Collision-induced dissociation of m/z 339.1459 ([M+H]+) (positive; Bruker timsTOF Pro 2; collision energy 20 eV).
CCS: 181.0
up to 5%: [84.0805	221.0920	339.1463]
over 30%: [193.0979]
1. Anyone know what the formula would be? C18H18N4O3
2. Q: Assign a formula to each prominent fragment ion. 193.0979 C10H13N2O2+
3. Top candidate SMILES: Cc1cc(C(=O)N2CCCCC2c2nc(-c3ccccc3)no2)on1
